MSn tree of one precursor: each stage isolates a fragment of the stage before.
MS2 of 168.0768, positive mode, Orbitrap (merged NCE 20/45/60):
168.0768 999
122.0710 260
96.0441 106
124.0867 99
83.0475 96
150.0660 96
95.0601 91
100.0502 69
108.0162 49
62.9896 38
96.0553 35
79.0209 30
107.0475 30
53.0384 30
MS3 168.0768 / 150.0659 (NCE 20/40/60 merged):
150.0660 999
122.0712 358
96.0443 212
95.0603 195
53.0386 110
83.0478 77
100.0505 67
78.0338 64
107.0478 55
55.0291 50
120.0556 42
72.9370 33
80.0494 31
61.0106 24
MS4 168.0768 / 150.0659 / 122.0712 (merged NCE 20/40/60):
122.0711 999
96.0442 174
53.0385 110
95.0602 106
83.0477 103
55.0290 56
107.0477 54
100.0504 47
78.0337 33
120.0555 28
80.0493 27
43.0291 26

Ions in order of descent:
C7H10N3O2+, minus H2O gives C7H8N3O+, minus CO gives C6H8N3+
adduct: [M+H]+
formula: C7H9N3O2
smiles: O=C(O)C1CCc2nncn2C1
